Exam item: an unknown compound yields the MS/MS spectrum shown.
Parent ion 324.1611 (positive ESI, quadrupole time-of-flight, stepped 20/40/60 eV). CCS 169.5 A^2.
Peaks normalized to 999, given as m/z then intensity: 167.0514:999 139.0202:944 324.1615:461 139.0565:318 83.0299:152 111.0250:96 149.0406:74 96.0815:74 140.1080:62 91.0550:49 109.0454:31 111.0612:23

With [M+H]+ as the ion type, we get M = 324.1611 - 1.0073 = 323.1538.
Formula: C17H22FNO4, +1.7 ppm, RDBE 7 (one of 32 candidates at 10 ppm).
The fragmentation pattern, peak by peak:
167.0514 C9H8FO2+, loss of C8H15NO2
149.0406 C9H6FO+, loss of C8H17NO3
139.0565 C8H8FO+, loss of C9H15NO3
139.0202 C7H4FO2+, loss of C10H19NO2
111.0250 C6H4FO+, loss of C11H19NO3
96.0815 C6H10N+, loss of C11H13FO4
83.0299 C5H4F+, loss of C12H19NO4
Cleaved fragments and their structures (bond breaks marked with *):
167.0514 *C(=O)c1cccc(F)c1OCC
139.0565 *c1cccc(F)c1OCC
139.0202 *Oc1c(F)cccc1C(*)=O
111.0250 *Oc1c(*)cccc1F
Compound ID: 3-[1-(2-ethoxy-3-fluorobenzoyl)piperidin-3-yl]propanoic acid; molecular formula C17H22FNO4; SMILES CCOc1c(F)cccc1C(=O)N1CCCC(CCC(=O)O)C1
